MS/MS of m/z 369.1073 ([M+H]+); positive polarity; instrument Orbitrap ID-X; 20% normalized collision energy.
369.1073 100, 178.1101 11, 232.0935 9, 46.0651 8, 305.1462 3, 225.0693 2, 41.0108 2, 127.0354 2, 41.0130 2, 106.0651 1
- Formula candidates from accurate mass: C15H20F3O5P (-0.1 ppm), C17H18F2N2O3S (-1.6 ppm), C13H25N2O4PS2 (+1.9 ppm), C9H18Cl2N10O2 (+2.4 ppm); 68 CHNOPSFCl formulas within 5 ppm
- Molecular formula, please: C17H18F2N2O3S
- Structure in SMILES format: CN(C)C(=O)Cc1ccc(NS(=O)(=O)Cc2cc(F)cc(F)c2)cc1
